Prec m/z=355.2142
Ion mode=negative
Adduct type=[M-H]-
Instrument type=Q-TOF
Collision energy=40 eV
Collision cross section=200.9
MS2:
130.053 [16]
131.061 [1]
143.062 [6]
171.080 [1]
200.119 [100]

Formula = C20H28N4O2
Name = 4-(1H-indol-4-yl)-N-[2-(oxan-3-yl)ethyl]piperazine-1-carboxamide
Smiles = [nH]1ccc2c(N3CCN(C(=O)NCCC4CCCOC4)CC3)cccc12
